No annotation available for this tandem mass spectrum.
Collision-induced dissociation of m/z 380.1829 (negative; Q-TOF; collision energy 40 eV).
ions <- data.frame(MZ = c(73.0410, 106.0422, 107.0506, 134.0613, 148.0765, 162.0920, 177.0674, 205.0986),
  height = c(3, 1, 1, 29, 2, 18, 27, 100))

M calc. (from [M+HCOO]-): 380.1829 - 44.9982 = 335.1847 Da
Formula: C17H25N3O4, +0.6 ppm, RDBE 7 (one of 27 candidates at 10 ppm).
Key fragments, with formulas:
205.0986 C11H13N2O2-, loss of C7H13NO4
177.0674 C9H9N2O2-, loss of C9H17NO4
162.0920 C10H12NO-, loss of C8H14N2O5
134.0613 C8H8NO-, loss of C10H18N2O5
73.0410 C2H5N2O-, loss of C16H21NO5
Here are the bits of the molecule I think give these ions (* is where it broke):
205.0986 *NCC(=O)NC1CCOc2ccccc21
Solution: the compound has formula C17H25N3O4 and SMILES CCC(COC)NC(=O)NCC(=O)NC1CCOc2ccccc21.
Heads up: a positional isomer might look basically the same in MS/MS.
